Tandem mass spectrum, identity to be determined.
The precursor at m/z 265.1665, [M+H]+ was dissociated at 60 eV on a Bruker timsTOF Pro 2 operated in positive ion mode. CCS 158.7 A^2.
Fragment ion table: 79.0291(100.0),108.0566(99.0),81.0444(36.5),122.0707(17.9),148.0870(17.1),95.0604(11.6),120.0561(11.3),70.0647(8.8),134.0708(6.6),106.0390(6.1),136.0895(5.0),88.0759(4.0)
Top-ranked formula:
C13H20N4O2
Proposed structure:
N1(c2cnccn2)CCCN(CC(=O)OCC)CC1
